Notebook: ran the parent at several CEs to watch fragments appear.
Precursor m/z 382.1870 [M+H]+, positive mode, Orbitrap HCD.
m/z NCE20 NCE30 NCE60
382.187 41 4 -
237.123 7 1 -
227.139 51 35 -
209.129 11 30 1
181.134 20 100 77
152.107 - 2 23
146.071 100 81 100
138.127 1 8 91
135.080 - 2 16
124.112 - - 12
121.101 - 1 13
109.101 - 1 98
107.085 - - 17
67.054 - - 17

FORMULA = C20H23N5O3
SMILES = CC1CC(C)CC2(C1)NC(=O)N(CC(=O)Nc1ccc3nccnc3c1)C2=O
